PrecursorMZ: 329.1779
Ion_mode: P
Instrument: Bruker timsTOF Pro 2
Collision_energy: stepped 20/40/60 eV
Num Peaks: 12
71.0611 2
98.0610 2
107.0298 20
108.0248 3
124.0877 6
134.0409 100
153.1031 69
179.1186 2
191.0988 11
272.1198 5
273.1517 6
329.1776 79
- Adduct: [M+H]+
- Ion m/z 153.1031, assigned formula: C8H13N2O+
- Write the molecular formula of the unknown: C18H21FN4O
- Total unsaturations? 10
- Substructure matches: tertiary amine, nitrile, benzene ring, piperidine, aryl fluoride
- Deduced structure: Fc1ccc(CN2CCCC(c3nnc(CC)o3)C2C)cc1C#N
